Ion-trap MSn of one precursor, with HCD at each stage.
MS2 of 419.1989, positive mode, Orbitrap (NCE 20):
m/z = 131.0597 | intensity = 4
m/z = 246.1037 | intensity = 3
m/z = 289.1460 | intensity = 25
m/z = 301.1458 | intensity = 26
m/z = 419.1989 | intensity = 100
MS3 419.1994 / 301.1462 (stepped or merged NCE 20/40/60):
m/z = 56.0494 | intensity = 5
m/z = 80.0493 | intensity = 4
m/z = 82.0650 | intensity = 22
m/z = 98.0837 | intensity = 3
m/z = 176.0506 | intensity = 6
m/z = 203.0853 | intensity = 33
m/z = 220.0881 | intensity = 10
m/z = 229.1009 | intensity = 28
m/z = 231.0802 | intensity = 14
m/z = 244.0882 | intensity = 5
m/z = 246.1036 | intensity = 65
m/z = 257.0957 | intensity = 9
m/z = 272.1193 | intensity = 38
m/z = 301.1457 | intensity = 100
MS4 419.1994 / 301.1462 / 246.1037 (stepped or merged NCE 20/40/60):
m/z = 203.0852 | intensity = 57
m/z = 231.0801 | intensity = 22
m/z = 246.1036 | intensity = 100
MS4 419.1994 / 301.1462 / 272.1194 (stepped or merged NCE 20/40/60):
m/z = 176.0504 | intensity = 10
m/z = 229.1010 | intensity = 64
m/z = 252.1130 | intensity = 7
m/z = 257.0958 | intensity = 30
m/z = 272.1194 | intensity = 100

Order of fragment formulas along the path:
C23H24FN6O+, minus C7H6N2 gives C16H18FN4O+, minus C3H5N gives C13H13FN3O+
C23H24FN6O+, minus C7H6N2 gives C16H18FN4O+, minus CH3N gives C15H15FN3O+
- Which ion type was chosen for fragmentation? [M+H]+
- Formula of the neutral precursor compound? C23H23FN6O
- SMILES: COc1ccc(-c2ncnc(N3CCN(Cc4nc5ccccc5[nH]4)CC3)c2F)cc1
